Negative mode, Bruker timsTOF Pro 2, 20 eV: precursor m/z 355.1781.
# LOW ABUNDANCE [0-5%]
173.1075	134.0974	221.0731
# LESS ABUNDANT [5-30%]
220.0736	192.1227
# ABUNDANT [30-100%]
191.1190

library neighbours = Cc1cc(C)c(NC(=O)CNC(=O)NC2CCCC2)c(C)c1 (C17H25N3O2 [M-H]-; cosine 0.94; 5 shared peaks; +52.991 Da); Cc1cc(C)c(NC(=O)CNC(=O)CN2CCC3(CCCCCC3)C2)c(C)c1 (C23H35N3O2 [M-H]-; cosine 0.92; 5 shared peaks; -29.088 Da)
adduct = [M-H]-
formula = C19H24N4O3
precursor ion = C19H23N4O3-
smiles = c1ccc(CNC(=O)NCC(=O)Nc2c(C)cc(C)cc2C)c(OC)n1
